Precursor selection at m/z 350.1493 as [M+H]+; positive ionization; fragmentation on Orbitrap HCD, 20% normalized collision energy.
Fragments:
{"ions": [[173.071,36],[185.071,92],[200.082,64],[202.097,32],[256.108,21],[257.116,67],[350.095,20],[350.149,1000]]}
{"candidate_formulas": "C10H17F2N9O3 (-0.6 ppm), C14H20N7O2P (+1.2 ppm), C20H19N3O3 (-1.8 ppm), C12H21ClFN7O2 (-2.6 ppm), C13H19N9OS (-3.7 ppm); 30 CHNOPSFCl formulas within 5 ppm", "formula": "C20H19N3O3", "fragments": "202.097 C11H12N3O+, 200.082 C11H10N3O+, 185.071 C11H9N2O+, 173.071 C10H9N2O+", "groups": "amide; benzene ring; pyridine; pyrimidine", "smiles": "O=c1c2c(nc3ccccn13)CCN(C(=O)C(C)Oc1ccccc1)C2"}
